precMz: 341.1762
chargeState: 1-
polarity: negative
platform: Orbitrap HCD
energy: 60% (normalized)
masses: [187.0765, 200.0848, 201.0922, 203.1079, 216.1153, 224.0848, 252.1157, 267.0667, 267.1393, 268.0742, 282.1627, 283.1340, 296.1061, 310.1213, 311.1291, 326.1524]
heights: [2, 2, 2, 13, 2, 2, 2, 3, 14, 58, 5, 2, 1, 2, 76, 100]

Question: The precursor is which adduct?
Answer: [M-H]-
Question: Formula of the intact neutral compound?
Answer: C21H26O4
Question: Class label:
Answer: Lipids and lipid-like molecules > Steroids and steroid derivatives
Question: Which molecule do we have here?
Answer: Neotriptophenolide
Question: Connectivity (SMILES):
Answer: COc1c(C(C)C)cc(O)c2c1CCC1C3=C(CCC21C)C(=O)OC3
